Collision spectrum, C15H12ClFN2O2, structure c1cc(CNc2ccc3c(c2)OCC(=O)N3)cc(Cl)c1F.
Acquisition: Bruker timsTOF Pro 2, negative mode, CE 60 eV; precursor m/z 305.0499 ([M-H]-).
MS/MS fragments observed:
133.041 100 C7H5N2O-
133.046 24
134.026 3 C7H4NO2-
162.043 6 C8H6N2O2-
162.047 16
